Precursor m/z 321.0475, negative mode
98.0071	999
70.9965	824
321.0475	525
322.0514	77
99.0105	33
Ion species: [M-H]-. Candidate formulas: C8H14F4N4OS2 (+0.8 ppm), C15H15ClN2O2S (+1.6 ppm), C12H10F4N2O4 (-9.0 ppm), C13H14ClF3N2S (+9.1 ppm); 97 CHNOPSFCl formulas within 10 ppm. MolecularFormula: C15H15ClN2O2S. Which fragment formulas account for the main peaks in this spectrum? 98.0071 C4H4NS-. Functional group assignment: amide, benzene ring, thiazole, aryl chloride. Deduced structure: Cc1ncsc1C(=O)NC1CCOC1c1ccc(Cl)cc1. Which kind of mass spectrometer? Bruker timsTOF Pro 2. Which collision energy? 20/40/60 eV combined. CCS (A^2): 174.4.
